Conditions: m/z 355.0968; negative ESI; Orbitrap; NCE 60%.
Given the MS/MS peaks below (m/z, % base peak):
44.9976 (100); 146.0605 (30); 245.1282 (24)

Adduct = [M+HCOO]-
Neutral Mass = 310.0987
Candidate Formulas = C14H18N2O4S (-0.4 ppm), C9H19ClN6O2S (+2.3 ppm), C11H19FN2O5S (-4.1 ppm), C16H19ClO4 (+4.5 ppm), C15H14N6S (-4.7 ppm); 27 CHNOPSFCl formulas within 5 ppm
Formula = C14H18N2O4S
Fragments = 146.0605 C9H8NO-
Rdbe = 7
Smiles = S1(=O)(=O)CCC(=O)N1c1cccc(C(=O)NCC(C)C)c1
